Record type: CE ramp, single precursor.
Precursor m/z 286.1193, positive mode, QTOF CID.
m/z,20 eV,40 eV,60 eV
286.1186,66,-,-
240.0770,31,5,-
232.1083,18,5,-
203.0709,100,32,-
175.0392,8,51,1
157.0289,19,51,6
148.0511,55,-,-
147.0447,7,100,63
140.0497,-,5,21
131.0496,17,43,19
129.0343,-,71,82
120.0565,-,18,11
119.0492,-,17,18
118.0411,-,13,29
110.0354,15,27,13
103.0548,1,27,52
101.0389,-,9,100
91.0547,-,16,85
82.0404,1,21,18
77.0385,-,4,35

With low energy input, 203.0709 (C12H11O3+) is the prominent product ion; with high energy input, 101.0389 (C8H5+) is.
1. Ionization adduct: [M+H]+
2. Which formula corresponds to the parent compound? C15H15N3O3
3. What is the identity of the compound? 8-ethoxy-N-(1H-pyrazol-4-yl)-2H-chromene-3-carboxamide
4. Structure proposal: CCOc1cccc2c1OCC(C(=O)Nc1cn[nH]c1)=C2
